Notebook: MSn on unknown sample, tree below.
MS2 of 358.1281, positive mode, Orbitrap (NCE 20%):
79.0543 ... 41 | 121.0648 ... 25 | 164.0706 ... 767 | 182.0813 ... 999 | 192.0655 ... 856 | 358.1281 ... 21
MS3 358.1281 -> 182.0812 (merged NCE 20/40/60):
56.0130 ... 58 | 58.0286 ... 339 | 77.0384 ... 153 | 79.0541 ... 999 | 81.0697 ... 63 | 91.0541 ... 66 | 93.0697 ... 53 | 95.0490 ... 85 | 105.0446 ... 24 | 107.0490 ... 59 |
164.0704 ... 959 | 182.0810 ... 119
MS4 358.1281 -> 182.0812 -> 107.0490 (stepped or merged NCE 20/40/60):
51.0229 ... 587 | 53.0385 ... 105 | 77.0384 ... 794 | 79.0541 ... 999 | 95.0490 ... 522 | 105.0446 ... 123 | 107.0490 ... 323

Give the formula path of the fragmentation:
C19H20NO6+ -(C10H8O3)-> C9H12NO3+ -(C2H5NO2)-> C7H7O+
What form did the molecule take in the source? [M+H]+
Which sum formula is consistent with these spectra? C19H19NO6
Suggested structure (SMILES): COc1ccc(C(=O)COC(=O)CN2C(=O)C3CC=CCC3C2=O)cc1
